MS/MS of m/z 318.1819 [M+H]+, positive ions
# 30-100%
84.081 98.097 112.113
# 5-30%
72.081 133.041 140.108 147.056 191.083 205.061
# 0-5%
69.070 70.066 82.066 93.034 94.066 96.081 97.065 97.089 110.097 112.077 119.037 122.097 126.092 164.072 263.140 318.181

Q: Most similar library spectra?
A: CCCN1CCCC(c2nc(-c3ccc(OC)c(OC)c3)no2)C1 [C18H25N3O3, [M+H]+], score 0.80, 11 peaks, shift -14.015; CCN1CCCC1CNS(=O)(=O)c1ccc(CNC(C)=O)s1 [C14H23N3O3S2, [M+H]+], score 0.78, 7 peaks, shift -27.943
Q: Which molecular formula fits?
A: C17H23N3O3
Q: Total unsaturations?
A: 8
Q: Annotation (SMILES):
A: CCN1CCCC(c2nc(-c3ccc(OCCO)cc3)no2)C1
Q: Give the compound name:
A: 2-{4-[5-(1-ethylpiperidin-3-yl)-1,2,4-oxadiazol-3-yl]phenoxy}ethan-1-ol
Q: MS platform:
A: Bruker timsTOF Pro 2
Q: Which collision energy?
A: 40 eV
Q: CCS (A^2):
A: 192.1
